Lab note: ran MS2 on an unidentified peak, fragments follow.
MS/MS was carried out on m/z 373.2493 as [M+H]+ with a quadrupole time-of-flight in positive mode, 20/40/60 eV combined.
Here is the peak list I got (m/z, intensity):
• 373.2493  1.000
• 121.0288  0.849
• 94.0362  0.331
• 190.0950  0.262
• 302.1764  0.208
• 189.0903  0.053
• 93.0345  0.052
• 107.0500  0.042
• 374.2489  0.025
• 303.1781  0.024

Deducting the [M+H]+ adduct from the precursor gives 373.2493 - 1.0073 = 372.2420 Da.
Exam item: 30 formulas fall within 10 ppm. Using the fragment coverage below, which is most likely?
C22H32N2O3 +2.0 ppm, 83%
C17H33ClN6O +4.3 ppm, 65%
C19H34ClFN4 -9.6 ppm, 67%
Scoring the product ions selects C22H32N2O3 (mass error +2.0 ppm, RDBE 8).
Can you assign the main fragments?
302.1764 C18H24NO3+, loss of C4H9N
189.0903 C12H13O2+, loss of C10H20N2O
121.0288 C7H5O2+, loss of C15H28N2O
107.0500 C7H7O+, loss of C15H26N2O2
93.0345 C6H5O+, loss of C16H28N2O2
Possible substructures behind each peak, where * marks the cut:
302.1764 *OC(*)C1CCN(C(=O)c2cccc(OC3CCCC3)c2)CC1
189.0903 *C(=O)c1cccc(OC2CCCC2)c1
121.0288 *Oc1cccc(C(*)=O)c1
107.0500 *C(=O)c1cccc(*)c1
Hit: 2-{1-[3-(cyclopentyloxy)benzoyl]piperidin-4-yl}oxan-4-amine, C22H32N2O3, NC1CCOC(C2CCN(C(=O)c3cccc(OC4CCCC4)c3)CC2)C1
